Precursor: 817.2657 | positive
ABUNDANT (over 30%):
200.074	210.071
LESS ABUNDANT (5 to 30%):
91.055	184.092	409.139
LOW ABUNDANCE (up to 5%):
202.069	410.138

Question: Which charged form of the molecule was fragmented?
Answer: [2M+H]+
Question: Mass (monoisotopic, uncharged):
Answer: 408.1290
Question: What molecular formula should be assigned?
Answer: C18H24N4O3S2
Question: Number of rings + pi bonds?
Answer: 9
Question: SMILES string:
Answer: O=C(NCCS(=O)(=O)Cc1ccccc1)Nc1nnc(C2CCCCC2)s1
Question: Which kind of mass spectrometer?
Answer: Bruker timsTOF Pro 2
Question: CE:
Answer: 60 eV
Question: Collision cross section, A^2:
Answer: 289.5
